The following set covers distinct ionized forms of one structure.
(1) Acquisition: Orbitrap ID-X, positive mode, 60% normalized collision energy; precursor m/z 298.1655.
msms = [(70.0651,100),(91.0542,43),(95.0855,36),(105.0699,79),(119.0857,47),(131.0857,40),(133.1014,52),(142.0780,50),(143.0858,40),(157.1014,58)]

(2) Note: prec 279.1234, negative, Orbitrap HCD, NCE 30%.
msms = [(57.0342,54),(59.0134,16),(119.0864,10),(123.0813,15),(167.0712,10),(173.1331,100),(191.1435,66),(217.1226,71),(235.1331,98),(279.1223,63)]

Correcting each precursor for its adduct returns 280.1317 from 298.1655 as [M+NH4]+, 280.1307 from 279.1234 as [M-H]-.
1. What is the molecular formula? C15H20O5
2. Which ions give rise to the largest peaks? from the [M-H]- precursor, 235.1331 C14H19O3-; 217.1226 C14H17O2-; 191.1435 C13H19O-; 173.1331 C13H17-; 57.0342 C3H5O-
3. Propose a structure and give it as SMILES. C=C1C(=O)OC2C1CCC(C)C1(CCC(=O)O1)C2(C)O
4. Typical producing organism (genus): Ambrosia
